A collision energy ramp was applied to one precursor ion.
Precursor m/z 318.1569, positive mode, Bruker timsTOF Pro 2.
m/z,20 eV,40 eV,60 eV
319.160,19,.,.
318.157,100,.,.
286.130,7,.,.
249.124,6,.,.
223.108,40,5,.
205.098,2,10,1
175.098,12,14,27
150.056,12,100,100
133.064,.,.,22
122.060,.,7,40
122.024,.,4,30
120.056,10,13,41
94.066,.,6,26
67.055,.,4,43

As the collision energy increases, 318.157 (C15H20N5O3+) gives way to 150.056 (C8H8NO2+) as the dominant ion.
1. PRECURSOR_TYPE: [M+H]+
2. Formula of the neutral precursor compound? C15H19N5O3
3. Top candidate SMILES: COC1CC(c2ncn[nH]2)N(C(=O)c2coc(C3CCC3)n2)C1
4. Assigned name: 5-[(2S,4R)-1-(2-cyclobutyl-1,3-oxazole-4-carbonyl)-4-methoxypyrrolidin-2-yl]-1H-1,2,4-triazole
